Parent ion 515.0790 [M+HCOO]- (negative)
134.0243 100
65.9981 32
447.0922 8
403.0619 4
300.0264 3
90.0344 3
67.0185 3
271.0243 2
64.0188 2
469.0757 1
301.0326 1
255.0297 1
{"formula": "C20H12F6N4O3", "fragments": "403.0619 C19H8F5N4O-, 134.0243 C7H4NO2-, 65.9981 C3NO-", "smiles": "O=C(Nc1cnn(Cc2ccc(C(F)(F)F)cc2C(F)(F)F)c1)c1cc(-c2ccco2)on1", "name": "Ceapin-A7", "instrument": "Orbitrap ID-X", "collision_energy": "NCE 15/20/60 merged"}
